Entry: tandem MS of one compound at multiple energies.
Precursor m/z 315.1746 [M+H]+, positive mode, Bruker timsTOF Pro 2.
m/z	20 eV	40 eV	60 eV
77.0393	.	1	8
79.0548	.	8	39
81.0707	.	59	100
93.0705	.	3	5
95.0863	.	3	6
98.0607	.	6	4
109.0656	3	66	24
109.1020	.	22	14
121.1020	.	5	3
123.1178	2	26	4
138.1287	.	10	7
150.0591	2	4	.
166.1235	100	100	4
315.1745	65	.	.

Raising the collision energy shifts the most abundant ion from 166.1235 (C10H16NO+) to 81.0707 (C6H9+).
1. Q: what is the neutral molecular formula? C15H26N2O3S
2. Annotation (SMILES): CC1CN(C(=O)NCC2CCCS2(=O)=O)C2CCCCC12
